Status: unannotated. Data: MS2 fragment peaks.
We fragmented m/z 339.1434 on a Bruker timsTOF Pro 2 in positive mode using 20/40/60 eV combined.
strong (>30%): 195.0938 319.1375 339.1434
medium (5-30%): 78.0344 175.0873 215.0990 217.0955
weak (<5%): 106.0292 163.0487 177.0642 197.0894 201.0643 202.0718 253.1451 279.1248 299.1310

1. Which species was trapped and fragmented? [M+H]+
2. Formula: C16H17F3N4O
3. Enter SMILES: c1cccnc1C(=O)N1CCCC(c2nc(C(F)(F)F)cn2C)C1
4. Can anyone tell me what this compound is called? 2-{3-[1-methyl-4-(trifluoromethyl)-1H-imidazol-2-yl]piperidine-1-carbonyl}pyridine
